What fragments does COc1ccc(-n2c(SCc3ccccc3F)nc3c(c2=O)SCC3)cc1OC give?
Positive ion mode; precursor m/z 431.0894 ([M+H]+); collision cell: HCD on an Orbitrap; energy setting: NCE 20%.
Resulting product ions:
109.044=0.09 / 246.105=0.05 / 322.044=0.07 / 335.052=0.02 / 431.089=1.00
